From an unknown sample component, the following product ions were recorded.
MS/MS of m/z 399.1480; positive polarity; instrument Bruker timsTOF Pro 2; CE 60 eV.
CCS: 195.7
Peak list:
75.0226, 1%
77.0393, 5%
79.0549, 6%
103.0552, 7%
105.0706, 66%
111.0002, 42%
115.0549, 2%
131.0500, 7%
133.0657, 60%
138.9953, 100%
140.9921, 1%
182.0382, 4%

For [M+H]+ the neutral molecule weighs 399.1480 - 1.0073 = 398.1407.
Within 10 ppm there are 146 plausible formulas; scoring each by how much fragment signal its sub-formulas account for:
C10H20F2N10O3S -0.3 ppm, 100%
C17H20F2N4O5 +1.4 ppm, 100%
C22H23ClN2O3 +2.5 ppm, 99%
No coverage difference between C22H23ClN2O3 and C17H20F2N4O5 was observed; formula = C22H23ClN2O3 (+2.5 ppm, RDBE 12).
Peak-by-peak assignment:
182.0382 C9H9ClNO+, loss of C13H15NO2
138.9953 C7H4ClO+, loss of C15H20N2O2
133.0657 C9H9O+, loss of C13H15ClN2O2
131.0500 C9H7O+, loss of C13H17ClN2O2
111.0002 C6H4Cl+, loss of C16H20N2O3
105.0706 C8H9+, loss of C14H15ClN2O3
103.0552 C8H7+, loss of C14H17ClN2O3
79.0549 C6H7+, loss of C16H17ClN2O3
77.0393 C6H5+, loss of C16H19ClN2O3; phenyl
Interpreted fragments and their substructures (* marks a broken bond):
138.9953 *C(=O)c1cccc(Cl)c1
133.0657 *C1CCOc2ccccc21
131.0500 *C1CCOc2ccccc21
111.0002 *c1cccc(Cl)c1
Conclusion: 1-[4-(3-chlorobenzoyl)piperazin-1-yl]-2-(3,4-dihydro-2H-1-benzopyran-4-yl)ethan-1-one, C22H23ClN2O3, O=C(CC1CCOc2ccccc21)N1CCN(C(=O)c2cccc(Cl)c2)CC1.
